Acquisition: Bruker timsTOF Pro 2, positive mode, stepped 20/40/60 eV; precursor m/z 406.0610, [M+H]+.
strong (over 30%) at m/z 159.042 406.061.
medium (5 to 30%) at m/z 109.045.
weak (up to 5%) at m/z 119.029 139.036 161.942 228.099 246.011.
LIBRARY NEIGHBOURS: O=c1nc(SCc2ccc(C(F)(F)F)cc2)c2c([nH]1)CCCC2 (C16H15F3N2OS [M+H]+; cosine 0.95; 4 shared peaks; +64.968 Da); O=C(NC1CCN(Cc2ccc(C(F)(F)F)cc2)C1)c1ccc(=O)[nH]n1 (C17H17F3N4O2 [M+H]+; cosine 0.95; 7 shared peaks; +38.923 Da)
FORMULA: C16H15ClF3N3O2S
FRAGMENTS: 228.099 C12H13F3N+, 159.042 C8H6F3+, 109.045 C7H6F+
SMILES: O=C(NC1CCN(Cc2ccc(C(F)(F)F)cc2)C1)c1snc(O)c1Cl
